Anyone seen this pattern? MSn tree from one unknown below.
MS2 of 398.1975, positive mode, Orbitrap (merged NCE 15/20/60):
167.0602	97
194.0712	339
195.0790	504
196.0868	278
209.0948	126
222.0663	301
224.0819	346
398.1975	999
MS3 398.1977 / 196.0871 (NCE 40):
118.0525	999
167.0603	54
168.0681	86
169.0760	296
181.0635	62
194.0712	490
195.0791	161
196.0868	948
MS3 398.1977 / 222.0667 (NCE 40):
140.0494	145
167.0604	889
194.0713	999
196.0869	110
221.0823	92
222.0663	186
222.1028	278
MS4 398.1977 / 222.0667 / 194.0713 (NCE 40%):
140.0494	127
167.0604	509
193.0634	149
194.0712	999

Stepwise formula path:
C24H24N5O+, minus C12H14N2O gives C12H10N3+
C24H24N5O+, minus C11H16N2 gives C13H8N3O+, minus CO gives C12H8N3+
What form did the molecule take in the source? [M+H]+
So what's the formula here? C24H23N5O
Annotation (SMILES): Cc1ccccc1N1CCN(C(=O)c2ccc(-n3cnc4ccccc43)nc2)CC1
What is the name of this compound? 1-{5-[4-(2-methylphenyl)piperazine-1-carbonyl]pyridin-2-yl}-1H-1,3-benzodiazole
